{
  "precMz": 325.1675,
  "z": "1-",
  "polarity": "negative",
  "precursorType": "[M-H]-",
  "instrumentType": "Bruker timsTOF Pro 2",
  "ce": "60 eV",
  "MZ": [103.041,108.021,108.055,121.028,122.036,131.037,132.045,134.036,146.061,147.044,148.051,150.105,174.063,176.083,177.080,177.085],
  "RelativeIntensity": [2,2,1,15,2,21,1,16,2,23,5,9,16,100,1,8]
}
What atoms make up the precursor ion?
C18H21N4O2-
Elemental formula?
C18H22N4O2
Unsaturation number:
10
Which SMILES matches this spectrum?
CC(=O)Nc1ccc(CC(=O)Nc2cc(C3CCCC3)[nH]n2)cc1
